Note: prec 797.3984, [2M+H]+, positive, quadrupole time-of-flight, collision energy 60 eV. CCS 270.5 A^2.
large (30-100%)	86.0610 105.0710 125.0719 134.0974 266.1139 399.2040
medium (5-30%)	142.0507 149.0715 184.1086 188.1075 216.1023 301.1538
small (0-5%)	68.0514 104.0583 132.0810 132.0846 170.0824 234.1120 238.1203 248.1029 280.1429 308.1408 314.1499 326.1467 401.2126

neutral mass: 398.1954
formula: C21H26N4O4
groups: amide; lactam; alcohol; benzene ring; pyrrolidine
smiles: CCc1nnc(C2CC(O)CN2C(=O)C2CC(=O)N(CCc3ccccc3)C2)o1
